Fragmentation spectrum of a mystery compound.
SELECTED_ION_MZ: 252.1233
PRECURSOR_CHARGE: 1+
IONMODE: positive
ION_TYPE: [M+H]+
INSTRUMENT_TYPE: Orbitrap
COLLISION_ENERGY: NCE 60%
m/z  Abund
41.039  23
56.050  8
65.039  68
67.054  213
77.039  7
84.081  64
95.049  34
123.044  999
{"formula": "C13H17NO4", "groups": "carboxylic acid, amide, piperidine, furan", "smiles": "O=C(c1oc(C)cc1C)N1CCCCC1C(=O)O"}
